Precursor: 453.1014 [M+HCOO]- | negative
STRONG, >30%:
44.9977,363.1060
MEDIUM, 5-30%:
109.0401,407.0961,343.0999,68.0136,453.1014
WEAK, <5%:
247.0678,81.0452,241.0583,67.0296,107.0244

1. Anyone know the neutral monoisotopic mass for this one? 408.1045
2. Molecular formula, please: C18H15F3N4O4
3. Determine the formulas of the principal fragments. 407.0961 C18H14F3N4O4-; 363.1060 C17H14F3N4O2-; 109.0401 C5H5N2O-; 81.0452 C4H5N2-; 68.0136 C3H2NO-; 44.9977 CHO2-
4. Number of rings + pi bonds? 12
5. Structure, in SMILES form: O=C1C=CN(c2c(F)cc(N3CC(CNc4ccon4)OC3=O)c(F)c2F)CC1
6. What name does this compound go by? Contezolid
7. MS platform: Orbitrap ID-X
8. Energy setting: merged NCE 15/20/60
